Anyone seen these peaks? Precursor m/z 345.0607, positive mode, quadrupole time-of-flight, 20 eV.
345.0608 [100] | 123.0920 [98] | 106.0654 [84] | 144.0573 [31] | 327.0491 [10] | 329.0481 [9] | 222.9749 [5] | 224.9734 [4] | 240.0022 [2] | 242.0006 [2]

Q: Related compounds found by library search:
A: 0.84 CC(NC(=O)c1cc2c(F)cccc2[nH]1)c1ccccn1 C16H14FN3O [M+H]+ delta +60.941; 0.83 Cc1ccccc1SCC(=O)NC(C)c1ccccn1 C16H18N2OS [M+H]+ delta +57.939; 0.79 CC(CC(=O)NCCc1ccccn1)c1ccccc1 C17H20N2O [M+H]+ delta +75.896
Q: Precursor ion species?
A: [M+H]+
Q: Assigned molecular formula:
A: C17H17BrN2O
Q: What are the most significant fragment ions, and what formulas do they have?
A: 144.0573 C10H8O+; 123.0920 C7H11N2+; 106.0654 C7H8N+
Q: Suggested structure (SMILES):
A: Brc1cccc(C2CC2C(=O)NC(C)c2ccccn2)c1
